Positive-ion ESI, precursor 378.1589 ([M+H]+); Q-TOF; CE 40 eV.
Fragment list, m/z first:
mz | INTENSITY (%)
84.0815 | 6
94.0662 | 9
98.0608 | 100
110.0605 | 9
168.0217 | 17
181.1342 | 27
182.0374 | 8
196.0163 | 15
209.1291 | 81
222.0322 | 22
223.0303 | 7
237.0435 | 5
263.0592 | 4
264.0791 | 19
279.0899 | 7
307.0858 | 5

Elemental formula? C19H24ClN3O3. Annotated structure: O=C(N1CCCC1)N1CCCC(C(=O)N2CCOc3ccc(Cl)cc32)C1.
